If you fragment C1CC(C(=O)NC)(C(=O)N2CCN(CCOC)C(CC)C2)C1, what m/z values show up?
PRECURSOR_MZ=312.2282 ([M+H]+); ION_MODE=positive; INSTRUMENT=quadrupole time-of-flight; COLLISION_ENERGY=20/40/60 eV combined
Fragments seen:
Strong (above 30% of base peak): 312.229 [C16H30N3O3+]
Medium (5-30%): 112.076 [C6H10NO+] 241.155 [C12H21N2O3+] 281.186 [C15H25N2O3+] 237.160 [C13H21N2O2+] 125.108 [C7H13N2+] 170.142 [C9H18N2O+]
CCS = 170.8
